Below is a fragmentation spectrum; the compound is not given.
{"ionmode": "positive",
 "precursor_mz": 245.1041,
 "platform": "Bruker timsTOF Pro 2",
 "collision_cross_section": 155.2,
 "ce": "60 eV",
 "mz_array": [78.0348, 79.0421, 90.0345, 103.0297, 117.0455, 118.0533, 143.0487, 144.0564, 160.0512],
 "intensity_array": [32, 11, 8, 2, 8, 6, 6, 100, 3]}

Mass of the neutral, [M+H]+ basis: 245.1041 - 1.0073 = 244.0968 Da
Note: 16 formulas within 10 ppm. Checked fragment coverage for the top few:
C9H13FN4O3 -1.4 ppm, 32%
C12H12N4O2 +3.3 ppm, 100%
C10H17N2O3P -3.5 ppm, 90%
C11H17ClN2O2 -4.2 ppm, 81%
C7H13ClN8 +6.8 ppm, 94%
C12H12N4O2 accounts for the largest share of fragment intensity and is selected (+3.3 ppm, RDBE 9).
Peak-by-peak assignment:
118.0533 C7H6N2+, loss of C5H7N2O2
117.0455 C7H5N2+, loss of C5H8N2O2
Bond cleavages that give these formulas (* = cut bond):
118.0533 *c1cnc2ccccn12
117.0455 *c1cnc2ccccn12
This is 3-{imidazo[1,2-a]pyridin-3-yl}-5-(1-methoxyethyl)-1,2,4-oxadiazole (C12H12N4O2): c1ccc2ncc(-c3noc(C(C)OC)n3)n2c1
